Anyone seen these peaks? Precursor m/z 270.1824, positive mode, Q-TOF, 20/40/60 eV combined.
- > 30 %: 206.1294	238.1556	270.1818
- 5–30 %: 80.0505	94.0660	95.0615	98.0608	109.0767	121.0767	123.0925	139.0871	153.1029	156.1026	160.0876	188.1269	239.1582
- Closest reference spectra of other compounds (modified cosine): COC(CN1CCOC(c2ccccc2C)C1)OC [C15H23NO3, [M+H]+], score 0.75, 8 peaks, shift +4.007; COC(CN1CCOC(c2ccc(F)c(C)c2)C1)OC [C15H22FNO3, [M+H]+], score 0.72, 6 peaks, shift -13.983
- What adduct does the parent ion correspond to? [M+H]+
- Which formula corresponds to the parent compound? C13H23N3O3
- Assigned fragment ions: 238.1556 C12H20N3O2+; 206.1294 C11H16N3O+; 156.1026 C8H14NO2+; 153.1029 C8H13N2O+; 95.0615 C5H7N2+
- Elucidated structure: COC(CN1CCOC(C)(c2cnn(C)c2)C1)OC
- Structure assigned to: 4-(2,2-dimethoxyethyl)-2-methyl-2-(1-methyl-1H-pyrazol-4-yl)morpholine
